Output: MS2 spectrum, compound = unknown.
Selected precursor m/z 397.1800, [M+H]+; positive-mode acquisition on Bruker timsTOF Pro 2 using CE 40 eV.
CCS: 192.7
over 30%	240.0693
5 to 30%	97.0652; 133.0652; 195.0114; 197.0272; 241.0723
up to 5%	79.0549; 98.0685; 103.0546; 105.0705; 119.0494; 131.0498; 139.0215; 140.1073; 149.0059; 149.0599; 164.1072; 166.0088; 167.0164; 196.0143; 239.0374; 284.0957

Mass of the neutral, [M+H]+ basis: 397.1800 - 1.0073 = 396.1727 Da
Q: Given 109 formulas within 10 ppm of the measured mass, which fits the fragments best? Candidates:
C17H22F2N6O3 +1.5 ppm, 87%
C19H28N2O5S +2.1 ppm, 91%
C17H30F2N2O2S2 +2.6 ppm, 83%
C21H25N4O2P +3.1 ppm, 93%
C12H23ClF2N10O +3.6 ppm, 30%
C19H28N2O5S and C21H25N4O2P explain the fragments about equally well. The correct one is C19H28N2O5S (+2.1 ppm, RDBE 7).
Product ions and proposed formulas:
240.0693 C11H14NO3S+, loss of C8H15NO2
197.0272 C9H9O3S+, loss of C10H20N2O2
195.0114 C9H7O3S+, loss of C10H22N2O2
167.0164 C8H7O2S+, loss of C11H22N2O3
166.0088 C8H6O2S+, loss of C11H23N2O3
133.0652 C9H9O+, loss of C10H20N2O4S
97.0652 C6H9O+, loss of C13H20N2O4S
Fragment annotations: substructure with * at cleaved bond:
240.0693 *C(=O)c1cc(C)c(C)c(S(=O)(=O)N(C)C)c1
197.0272 *C(=O)c1cc(C)c(C)c(S(*)(=O)=O)c1
195.0114 *C(=O)c1cc(C)c(C)c(S(*)(=O)=O)c1
167.0164 *c1cc(C)c(C)c(S(*)(=O)=O)c1
Conclusion: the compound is Cc1cc(C(=O)N2CCOC3(CCCOC3)C2)cc(S(=O)(=O)N(C)C)c1C, formula C19H28N2O5S.
